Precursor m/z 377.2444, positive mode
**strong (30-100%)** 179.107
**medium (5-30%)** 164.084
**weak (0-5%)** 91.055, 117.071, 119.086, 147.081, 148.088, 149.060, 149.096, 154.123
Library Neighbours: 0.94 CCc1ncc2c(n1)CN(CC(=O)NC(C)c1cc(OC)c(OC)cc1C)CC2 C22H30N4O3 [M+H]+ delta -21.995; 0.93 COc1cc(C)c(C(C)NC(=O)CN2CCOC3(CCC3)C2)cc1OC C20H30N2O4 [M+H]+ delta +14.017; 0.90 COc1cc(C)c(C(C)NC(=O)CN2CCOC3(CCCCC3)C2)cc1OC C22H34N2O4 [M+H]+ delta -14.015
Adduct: [M+H]+
Candidate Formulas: C14H29F5N6 (-0.7 ppm), C21H32N2O4 (+2.4 ppm), C11H31ClF2N10 (-4.9 ppm), C26H32O2 (-8.3 ppm), C18H34ClFN4O (-9.0 ppm); 32 CHNOPSFCl formulas within 10 ppm
Formula: C21H32N2O4
Fragments: 179.107 C11H15O2+, 164.084 C10H12O2+, 154.123 C9H16NO+
Groups: amide, methoxy, tertiary amine, benzene ring, morpholine
Smiles: COc1cc(C)c(C(C)NC(=O)CN2CCOC3(CCCC3)C2)cc1OC
Instrument: Bruker timsTOF Pro 2
Collision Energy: 40 eV
Ccs: 194.4
